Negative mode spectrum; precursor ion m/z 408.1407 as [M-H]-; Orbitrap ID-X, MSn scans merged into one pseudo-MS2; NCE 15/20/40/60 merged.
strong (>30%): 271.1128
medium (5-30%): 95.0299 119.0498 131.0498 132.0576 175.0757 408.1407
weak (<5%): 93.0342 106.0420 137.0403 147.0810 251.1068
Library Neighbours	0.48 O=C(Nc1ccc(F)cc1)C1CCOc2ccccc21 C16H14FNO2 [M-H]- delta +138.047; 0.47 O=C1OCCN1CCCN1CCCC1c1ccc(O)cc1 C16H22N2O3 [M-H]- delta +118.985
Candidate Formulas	C24H21F2NO3 (-2.4 ppm), C15H23F3N5O3P (-2.7 ppm), C18H26ClF2NO5 (+3.0 ppm), C20H17F2N7O (+4.2 ppm); 73 CHNOPSFCl formulas within 5 ppm
Formula	C24H21F2NO3
Precursor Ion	C24H20F2NO3-
Fragments	132.0576 C9H8O-, 131.0498 C9H7O-, 119.0498 C8H7O-
Class	Beta lactams
Groups	lactam, phenol, alcohol, benzene ring, aryl fluoride
Name	Ezetimibe
Smiles	c1(F)ccc(C(O)CCC2C(=O)N(c3ccc(F)cc3)C2c2ccc(O)cc2)cc1
